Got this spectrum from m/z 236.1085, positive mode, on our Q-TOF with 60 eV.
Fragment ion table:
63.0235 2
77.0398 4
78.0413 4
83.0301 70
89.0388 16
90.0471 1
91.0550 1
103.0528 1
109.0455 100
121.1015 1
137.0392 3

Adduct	[M+H-NH3]+
Formula	C13H17FN2O2
Groups	amide, benzene ring, aryl fluoride
Name	2-[(3-fluoro-5-methylphenyl)formamido]-3-methylbutanamide
Smiles	Cc1cc(F)cc(C(=O)NC(C(N)=O)C(C)C)c1
